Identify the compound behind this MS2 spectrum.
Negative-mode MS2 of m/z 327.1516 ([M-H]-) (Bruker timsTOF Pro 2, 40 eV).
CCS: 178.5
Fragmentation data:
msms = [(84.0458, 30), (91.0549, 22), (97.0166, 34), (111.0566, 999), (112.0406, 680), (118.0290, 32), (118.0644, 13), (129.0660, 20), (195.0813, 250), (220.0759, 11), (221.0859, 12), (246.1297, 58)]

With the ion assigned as [M-H]-, the free molecule has mass 327.1516 + 1.0073 = 328.1589.
Formula: C19H21FN2O2, +0.5 ppm, RDBE 10 (one of 40 candidates at 10 ppm).
With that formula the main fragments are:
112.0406 C5H6NO2-, loss of C14H14FN
111.0566 C5H7N2O-, loss of C14H13FO
97.0166 C4H3NO2-, loss of C15H17FN
84.0458 C4H6NO-, loss of C15H14FNO
Assign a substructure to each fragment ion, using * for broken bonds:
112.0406 *C(=O)C(C)CC(N)=O
97.0166 *C(=O)C(*)CC(N)=O
84.0458 *C(C)CC(N)=O
So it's CC(CC(N)=O)C(=O)NC(Cc1ccccc1)c1ccccc1F, which fits C19H21FN2O2.
